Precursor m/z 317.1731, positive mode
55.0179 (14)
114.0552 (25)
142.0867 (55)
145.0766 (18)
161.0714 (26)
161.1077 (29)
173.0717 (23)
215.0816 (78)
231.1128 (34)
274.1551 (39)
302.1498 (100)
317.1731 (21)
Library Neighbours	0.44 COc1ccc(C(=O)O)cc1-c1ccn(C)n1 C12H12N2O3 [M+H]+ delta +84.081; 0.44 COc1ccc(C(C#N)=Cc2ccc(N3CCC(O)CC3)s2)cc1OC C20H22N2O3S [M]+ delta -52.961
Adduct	[M]+
Neutral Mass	317.1739
Candidate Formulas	C15H25F2N3S (-0.2 ppm), C17H23N3O3 (-0.9 ppm), C14H27ClF3NO (+1.0 ppm), C8H25FN7O3P (-1.3 ppm), C12H26F3N3OS (-3.8 ppm); 14 CHNOPSFCl formulas within 5 ppm
Formula	C17H23N3O3
Fragments	302.1498 C16H20N3O3+; 215.0816 C12H11N2O2+; 142.0867 C7H12NO2+
Neutral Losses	CH3 (a methyl radical) to 302.1498
Groups	amide; lactam; aniline nitrogen; benzene ring; morpholine
Smiles	CC1(C)Nc2ccccc2N(CCC(=O)N2CCOCC2)C1=O
Instrument	Orbitrap ID-X
Collision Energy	merged NCE 20/30/60
